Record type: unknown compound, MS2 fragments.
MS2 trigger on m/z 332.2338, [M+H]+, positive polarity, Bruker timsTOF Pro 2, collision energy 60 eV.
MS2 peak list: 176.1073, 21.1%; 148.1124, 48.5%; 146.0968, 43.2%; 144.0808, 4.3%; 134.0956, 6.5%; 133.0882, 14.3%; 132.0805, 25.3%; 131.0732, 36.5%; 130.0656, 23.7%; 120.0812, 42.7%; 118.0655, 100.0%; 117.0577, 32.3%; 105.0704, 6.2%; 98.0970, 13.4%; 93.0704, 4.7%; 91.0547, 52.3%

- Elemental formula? C19H29N3O2
- Identified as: N,3-dimethyl-N-{[2-(morpholin-4-yl)phenyl]methyl}piperidine-3-carboxamide
- 2D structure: CN(Cc1ccccc1N1CCOCC1)C(=O)C1(C)CCCNC1
